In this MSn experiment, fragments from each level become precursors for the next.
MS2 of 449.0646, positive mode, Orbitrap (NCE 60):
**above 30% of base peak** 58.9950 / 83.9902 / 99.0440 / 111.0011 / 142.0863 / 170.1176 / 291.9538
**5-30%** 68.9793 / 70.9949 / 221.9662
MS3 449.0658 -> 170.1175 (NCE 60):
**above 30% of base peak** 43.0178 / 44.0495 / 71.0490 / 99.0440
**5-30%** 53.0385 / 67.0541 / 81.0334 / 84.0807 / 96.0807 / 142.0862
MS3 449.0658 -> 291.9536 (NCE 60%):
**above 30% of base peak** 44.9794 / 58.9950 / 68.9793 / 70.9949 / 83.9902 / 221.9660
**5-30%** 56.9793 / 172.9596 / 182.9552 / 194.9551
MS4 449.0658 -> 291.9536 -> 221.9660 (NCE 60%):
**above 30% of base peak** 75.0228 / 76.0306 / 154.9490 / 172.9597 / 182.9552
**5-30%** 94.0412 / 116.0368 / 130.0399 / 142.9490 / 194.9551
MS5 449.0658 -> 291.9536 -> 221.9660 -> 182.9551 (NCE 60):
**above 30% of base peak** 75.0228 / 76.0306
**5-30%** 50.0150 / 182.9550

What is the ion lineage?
C19H22BrN4O2S+ -(C10H6BrN3S)-> C9H16NO2+
C19H22BrN4O2S+ -(C8H15NO2)-> C11H7BrN3S+
ADDUCT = [M+H]+
FORMULA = C19H21BrN4O2S
SMILES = CCOC(=O)C1CCCN(Cc2cn3c(-c4ccc(Br)cc4)nnc3s2)C1
